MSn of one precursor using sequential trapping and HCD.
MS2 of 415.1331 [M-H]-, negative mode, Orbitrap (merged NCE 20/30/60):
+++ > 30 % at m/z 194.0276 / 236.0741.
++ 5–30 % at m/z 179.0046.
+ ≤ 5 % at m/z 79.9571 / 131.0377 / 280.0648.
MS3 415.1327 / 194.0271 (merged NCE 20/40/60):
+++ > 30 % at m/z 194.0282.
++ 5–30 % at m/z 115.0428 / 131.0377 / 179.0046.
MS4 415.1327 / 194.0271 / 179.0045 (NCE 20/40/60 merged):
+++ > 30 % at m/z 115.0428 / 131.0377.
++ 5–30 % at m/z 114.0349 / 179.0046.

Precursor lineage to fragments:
C21H23N2O5S-, minus C12H15NO3 gives C9H8NO2S-, minus CH3 gives C8H5NO2S-
FORMULA: C21H24N2O5S
SMILES: CCCn1cc(S(=O)(=O)CC(=O)Nc2ccc(OC)cc2OC)c2ccccc21
